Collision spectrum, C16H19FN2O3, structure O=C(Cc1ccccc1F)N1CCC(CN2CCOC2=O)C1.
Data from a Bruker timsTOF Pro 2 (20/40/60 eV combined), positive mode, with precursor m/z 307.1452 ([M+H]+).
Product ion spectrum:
abundant (>30%) | 109.0453 [C7H6F+]; 171.1132 [C8H15N2O2+]; 307.1458 [C16H20FN2O3+]
less abundant (5-30%) | 84.0814 [C5H10N+]; 100.0401 [C4H6NO2+]; 142.0866 [C7H12NO2+]
low abundance (<5%) | 82.0657 [C5H8N+]; 83.0297; 154.0868 [C8H12NO2+]
CCS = 166.1
